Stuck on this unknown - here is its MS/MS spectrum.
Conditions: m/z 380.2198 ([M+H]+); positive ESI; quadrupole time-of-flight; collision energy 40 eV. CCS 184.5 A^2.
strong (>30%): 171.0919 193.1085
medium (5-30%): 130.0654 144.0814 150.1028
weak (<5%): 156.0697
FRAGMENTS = 193.1085 C9H13N4O+, 171.0919 C11H11N2+, 150.1028 C8H12N3+
FORMULA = C20H25N7O
RDBE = 12
SMILES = CC(NC(=O)N1CCC(c2nncn2C)CC1)c1ccc(-n2cccn2)cc1
